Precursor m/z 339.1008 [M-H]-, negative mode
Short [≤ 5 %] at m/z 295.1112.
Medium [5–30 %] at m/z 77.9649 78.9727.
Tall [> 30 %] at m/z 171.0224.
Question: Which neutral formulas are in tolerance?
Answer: C10H20F4N2O4S (+0.3 ppm), C14H22ClFO6 (-2.4 ppm), C15H20N2O5S (-3.6 ppm); 44 CHNOPSFCl formulas within 5 ppm
Question: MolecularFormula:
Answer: C15H20N2O5S
Question: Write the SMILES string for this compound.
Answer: CC1(C)CC(CCC(=O)Nc2ccc(S(N)(=O)=O)cc2)C(=O)O1
Question: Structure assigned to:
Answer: 3-(5,5-dimethyl-2-oxooxolan-3-yl)-N-(4-sulfamoylphenyl)propanamide
Question: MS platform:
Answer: Orbitrap ID-X
Question: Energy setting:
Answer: NCE 45
